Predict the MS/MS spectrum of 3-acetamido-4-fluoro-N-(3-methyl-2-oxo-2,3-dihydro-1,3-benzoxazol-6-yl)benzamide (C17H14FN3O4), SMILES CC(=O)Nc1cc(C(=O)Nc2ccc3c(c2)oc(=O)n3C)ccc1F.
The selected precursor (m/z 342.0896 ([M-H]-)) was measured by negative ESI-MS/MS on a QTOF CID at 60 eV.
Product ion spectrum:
m=175.015;h=1.00 (C8H3N2O3-)
m=161.036;h=0.06 (C8H5N2O2-)
m=148.028;h=0.45 (C7H4N2O2-)
m=132.046;h=0.19 (C8H6NO-)
m=132.010;h=0.05
m=131.038;h=0.07 (C8H5NO-)
m=120.033;h=0.04 (C6H4N2O-)
m=119.025;h=0.11 (C6H3N2O-)
m=118.030;h=0.07 (C7H4NO-)
m=110.041;h=0.07 (C6H5FN-)
m=90.035;h=0.05 (C6H4N-)
m=77.014;h=0.03
Collision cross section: 183.6
